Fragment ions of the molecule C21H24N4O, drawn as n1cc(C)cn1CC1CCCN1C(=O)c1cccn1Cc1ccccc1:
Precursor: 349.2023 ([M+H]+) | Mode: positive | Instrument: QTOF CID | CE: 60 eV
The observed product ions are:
Peak m/z	I	Ion
184.0758	0.10	C12H10NO+
183.0687	0.09
167.0732	0.11	C12H9N+
166.0658	0.07	C12H8N+
156.0817	0.03	C11H10N+
139.0549	0.02	C11H7+
129.0700	0.04
128.0624	0.02
106.0295	0.06	C6H4NO+
91.0548	1.00	C7H7+
84.0811	0.03	C5H10N+
78.0338	0.03	C5H4N+
CCS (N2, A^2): 179.5
